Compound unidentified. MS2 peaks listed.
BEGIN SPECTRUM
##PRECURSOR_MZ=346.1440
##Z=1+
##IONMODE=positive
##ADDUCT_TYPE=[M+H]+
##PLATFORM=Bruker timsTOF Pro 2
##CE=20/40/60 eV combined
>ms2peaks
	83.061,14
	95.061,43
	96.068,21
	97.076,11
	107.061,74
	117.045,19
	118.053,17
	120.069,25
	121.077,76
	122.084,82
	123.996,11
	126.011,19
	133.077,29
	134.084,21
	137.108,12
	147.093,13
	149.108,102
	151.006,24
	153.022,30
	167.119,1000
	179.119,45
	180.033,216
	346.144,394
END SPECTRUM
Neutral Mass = 345.1356
Precursor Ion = C17H21ClN5O+
Fragments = 180.033 C8H7ClN3+; 179.119 C10H15N2O+; 167.119 C9H15N2O+; 149.108 C9H13N2+; 122.084 C7H10N2+; 121.077 C7H9N2+; 107.061 C6H7N2+; 95.061 C5H7N2+
Formula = C17H20ClN5O
Rdbe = 10
Groups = aniline nitrogen, nitrile, pyridine, imidazole, aryl chloride
Smiles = Cc1c(Cl)cnc(NCC2CCCOC2c2nccn2C)c1C#N
